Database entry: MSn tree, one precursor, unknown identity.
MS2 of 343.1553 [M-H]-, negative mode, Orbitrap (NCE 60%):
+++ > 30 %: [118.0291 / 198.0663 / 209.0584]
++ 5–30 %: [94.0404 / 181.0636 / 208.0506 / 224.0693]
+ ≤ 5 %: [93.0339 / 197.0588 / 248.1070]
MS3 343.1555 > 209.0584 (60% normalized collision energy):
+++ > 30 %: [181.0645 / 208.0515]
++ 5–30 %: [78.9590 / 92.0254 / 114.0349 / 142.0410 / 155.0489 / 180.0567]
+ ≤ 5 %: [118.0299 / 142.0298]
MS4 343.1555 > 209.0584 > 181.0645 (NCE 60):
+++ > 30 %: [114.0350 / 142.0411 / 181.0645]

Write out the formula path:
C21H19N4O- -(C9H12N)-> C12H7N3O- -(CO)-> C11H7N3-
FORMULA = C21H20N4O
SMILES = CCc1cccc(C)c1Nc1c(-c2ccccc2O)nc2cnccn12
